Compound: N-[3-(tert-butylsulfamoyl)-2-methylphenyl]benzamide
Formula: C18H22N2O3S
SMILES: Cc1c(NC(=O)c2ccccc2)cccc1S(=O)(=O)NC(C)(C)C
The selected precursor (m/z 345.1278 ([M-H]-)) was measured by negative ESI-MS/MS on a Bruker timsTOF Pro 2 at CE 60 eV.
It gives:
- large (30-100%): 104.0512, 191.0748
- medium (5-30%): 103.0428, 131.0374, 132.0456, 208.0772, 209.0849
- small (0-5%): 63.9641, 102.0359, 120.0459
Collision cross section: 183.3
